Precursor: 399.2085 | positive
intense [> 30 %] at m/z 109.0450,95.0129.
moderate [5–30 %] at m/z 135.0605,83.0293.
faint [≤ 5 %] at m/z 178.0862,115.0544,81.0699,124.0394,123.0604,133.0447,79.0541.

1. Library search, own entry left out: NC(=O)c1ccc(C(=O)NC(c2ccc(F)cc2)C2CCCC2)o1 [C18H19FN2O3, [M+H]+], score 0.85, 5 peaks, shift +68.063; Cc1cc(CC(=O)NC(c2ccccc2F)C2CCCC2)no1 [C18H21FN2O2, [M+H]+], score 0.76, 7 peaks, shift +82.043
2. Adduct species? [M+H]+
3. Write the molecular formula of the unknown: C23H27FN2O3
4. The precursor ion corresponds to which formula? C23H28FN2O3+
5. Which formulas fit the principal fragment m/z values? 178.0862 C10H12NO2+, 135.0605 C9H8F+, 109.0450 C7H6F+, 95.0129 C5H3O2+
6. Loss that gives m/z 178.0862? C13H16FNO
7. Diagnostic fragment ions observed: 109.0450 = fluorobenzyl
8. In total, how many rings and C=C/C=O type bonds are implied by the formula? 11
9. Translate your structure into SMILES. C(=O)(NC(c1ccccc1F)C1CCCC1)C1CCN(C(=O)c2ccco2)CC1
10. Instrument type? Bruker timsTOF Pro 2
11. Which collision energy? 60 eV
12. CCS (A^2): 195.1
